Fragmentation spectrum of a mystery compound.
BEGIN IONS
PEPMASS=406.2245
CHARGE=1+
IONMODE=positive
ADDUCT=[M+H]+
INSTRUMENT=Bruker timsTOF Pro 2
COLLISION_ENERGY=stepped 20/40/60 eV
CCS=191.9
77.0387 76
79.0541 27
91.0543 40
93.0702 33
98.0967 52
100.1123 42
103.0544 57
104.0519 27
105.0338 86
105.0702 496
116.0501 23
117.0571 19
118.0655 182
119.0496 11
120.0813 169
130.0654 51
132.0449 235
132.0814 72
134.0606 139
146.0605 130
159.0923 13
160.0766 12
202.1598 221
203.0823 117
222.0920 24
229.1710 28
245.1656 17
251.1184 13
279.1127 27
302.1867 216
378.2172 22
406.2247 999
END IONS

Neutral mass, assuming [M+H]+: 406.2245 - 1.0073 = 405.2172 Da.
Of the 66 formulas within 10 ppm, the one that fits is C23H27N5O2 (+1.8 ppm, RDBE 13).
My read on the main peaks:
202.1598 C14H20N+, loss of C9H8N4O2
132.0449 C8H6NO+, loss of C15H22N4O
120.0813 C8H10N+, loss of C15H18N4O2
118.0655 C8H8N+, loss of C15H20N4O2
105.0702 C8H9+, loss of C15H19N5O2
Structural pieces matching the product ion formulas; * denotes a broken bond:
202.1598 *Cc1ccccc1CN1CCCC(C)C1
132.0449 *C(=O)NCc1ccccc1*
120.0813 *Cc1ccccc1CN*
118.0655 *Cc1ccccc1CN*
On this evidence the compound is N-({2-[(3-methylpiperidin-1-yl)methyl]phenyl}methyl)-2-(4-oxo-3,4-dihydro-1,2,3-benzotriazin-3-yl)acetamide (C23H27N5O2), SMILES CC1CCCN(Cc2ccccc2CNC(=O)Cn2nnc3ccccc3c2=O)C1.
